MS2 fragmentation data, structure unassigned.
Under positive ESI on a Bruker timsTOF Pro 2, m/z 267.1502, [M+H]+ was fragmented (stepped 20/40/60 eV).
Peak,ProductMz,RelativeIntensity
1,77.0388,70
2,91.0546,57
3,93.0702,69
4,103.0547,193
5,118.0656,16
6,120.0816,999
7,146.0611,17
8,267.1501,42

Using [M+H]+, the arithmetic 267.1502 - 1.0073 gives 266.1429 Da for M.
Elemental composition C17H18N2O (+3.8 ppm, RDBE 10), picked from 14 formulas within 10 ppm.
Fragment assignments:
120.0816 C8H10N+, loss of C9H9NO; phenylalanine immonium
103.0547 C8H7+, loss of C9H12N2O
93.0702 C7H9+, loss of C10H10N2O
91.0546 C7H7+, loss of C10H12N2O; benzyl/tropylium
77.0388 C6H5+, loss of C11H14N2O; phenyl
Substructures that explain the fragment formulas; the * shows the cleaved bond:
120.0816 *C(N)Cc1ccccc1
93.0702 *Cc1ccccc1
91.0546 *Cc1ccccc1
77.0388 *c1ccccc1
Solution: (2S)-2-amino-1-(2,3-dihydro-1H-isoindol-2-yl)-3-phenylpropan-1-one (C17H18N2O), SMILES NC(Cc1ccccc1)C(=O)N1Cc2ccccc2C1.
